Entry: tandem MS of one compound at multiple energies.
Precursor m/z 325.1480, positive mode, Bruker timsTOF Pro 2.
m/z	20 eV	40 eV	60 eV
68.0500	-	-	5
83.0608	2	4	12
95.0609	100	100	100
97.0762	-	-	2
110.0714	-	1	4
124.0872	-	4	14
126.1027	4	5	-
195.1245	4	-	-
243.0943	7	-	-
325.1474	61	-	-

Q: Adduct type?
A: [M+H]+
Q: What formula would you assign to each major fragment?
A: 124.0872 C6H10N3+, 95.0609 C5H7N2+, 83.0608 C4H7N2+
Q: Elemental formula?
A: C15H18F2N4O2
Q: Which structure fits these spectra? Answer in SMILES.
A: CN(Cc1cnn(C)c1)C(=O)NCCOc1ccc(F)c(F)c1
